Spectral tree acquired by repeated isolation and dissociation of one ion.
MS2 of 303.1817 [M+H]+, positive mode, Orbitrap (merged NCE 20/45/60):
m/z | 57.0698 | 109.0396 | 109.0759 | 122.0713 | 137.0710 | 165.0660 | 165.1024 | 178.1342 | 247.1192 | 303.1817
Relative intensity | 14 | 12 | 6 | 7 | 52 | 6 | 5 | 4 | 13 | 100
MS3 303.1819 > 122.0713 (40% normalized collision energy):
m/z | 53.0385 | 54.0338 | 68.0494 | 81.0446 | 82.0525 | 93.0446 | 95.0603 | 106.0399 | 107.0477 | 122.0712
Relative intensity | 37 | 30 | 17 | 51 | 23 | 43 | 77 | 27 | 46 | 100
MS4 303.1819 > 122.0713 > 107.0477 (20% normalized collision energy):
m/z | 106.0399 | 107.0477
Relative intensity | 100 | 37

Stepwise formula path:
C16H23N4O2+ -(C10H15NO2)-> C6H8N3+ -(CH3)-> C5H5N3+
FORMULA	C16H22N4O2
SMILES	COc1ccc(N(C)C(=O)c2cc(C(C)(C)C)nn2C)cn1
